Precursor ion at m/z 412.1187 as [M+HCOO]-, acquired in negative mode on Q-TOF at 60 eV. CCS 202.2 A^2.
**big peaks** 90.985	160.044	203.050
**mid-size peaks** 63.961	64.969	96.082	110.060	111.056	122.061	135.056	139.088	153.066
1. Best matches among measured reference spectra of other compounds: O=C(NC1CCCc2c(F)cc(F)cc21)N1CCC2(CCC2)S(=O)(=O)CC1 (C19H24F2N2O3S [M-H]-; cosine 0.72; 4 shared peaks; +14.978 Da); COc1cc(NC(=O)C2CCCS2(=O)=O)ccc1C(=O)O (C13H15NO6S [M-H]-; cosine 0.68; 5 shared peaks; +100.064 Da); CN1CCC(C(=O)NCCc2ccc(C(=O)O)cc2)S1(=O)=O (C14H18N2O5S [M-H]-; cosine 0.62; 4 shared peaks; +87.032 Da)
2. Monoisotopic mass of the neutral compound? 367.1202
3. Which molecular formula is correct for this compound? C16H21N3O5S
4. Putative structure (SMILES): C1N(C(=O)NCc2ccc(OC)cc2)CC12C(C(N)=O)CCS2(=O)=O
5. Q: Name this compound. N2-[(4-methoxyphenyl)methyl]-5,5-dioxo-5lambda6-thia-2-azaspiro[3.4]octane-2,8-dicarboxamide
